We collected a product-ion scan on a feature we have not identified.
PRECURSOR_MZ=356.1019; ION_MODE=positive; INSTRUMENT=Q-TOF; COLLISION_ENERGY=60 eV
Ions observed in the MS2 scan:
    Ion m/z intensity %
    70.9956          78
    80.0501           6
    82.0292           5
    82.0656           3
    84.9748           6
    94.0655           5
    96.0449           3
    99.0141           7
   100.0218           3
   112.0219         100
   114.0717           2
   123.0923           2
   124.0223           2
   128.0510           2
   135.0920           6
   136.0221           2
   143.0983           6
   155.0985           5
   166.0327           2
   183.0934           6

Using [M+H]+, the arithmetic 356.1019 - 1.0073 gives 355.0946 Da for M.
97 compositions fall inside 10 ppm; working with C14H18FN5OS2 (+2.7 ppm; RDBE 8).
Fragment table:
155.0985 C8H12FN2+, loss of C6H7N3OS2
143.0983 C7H12FN2+, loss of C7H7N3OS2
112.0219 C5H6NS+, loss of C9H13FN4OS
99.0141 C4H5NS+, loss of C10H14FN4OS
94.0655 C6H8N+, loss of C8H11FN4OS2
The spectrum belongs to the C14H18FN5OS2 compound Cc1nc(CN2CC(F)CC2CN(C)C(=O)c2cnns2)cs1.
